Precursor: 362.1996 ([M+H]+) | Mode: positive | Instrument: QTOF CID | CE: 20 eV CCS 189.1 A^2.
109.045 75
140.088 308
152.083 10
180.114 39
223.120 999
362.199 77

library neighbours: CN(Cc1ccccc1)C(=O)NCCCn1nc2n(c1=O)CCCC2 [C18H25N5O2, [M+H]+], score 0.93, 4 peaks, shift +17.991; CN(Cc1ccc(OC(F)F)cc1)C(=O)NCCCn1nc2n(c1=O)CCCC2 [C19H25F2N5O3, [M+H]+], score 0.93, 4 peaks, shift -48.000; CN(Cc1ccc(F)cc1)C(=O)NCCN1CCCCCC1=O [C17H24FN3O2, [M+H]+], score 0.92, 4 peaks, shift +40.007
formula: C18H24FN5O2
diagnostic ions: 109.045 = fluorobenzyl
rdbe: 9
smiles: CN(Cc1ccc(F)cc1)C(=O)NCCCn1nc2n(c1=O)CCCC2
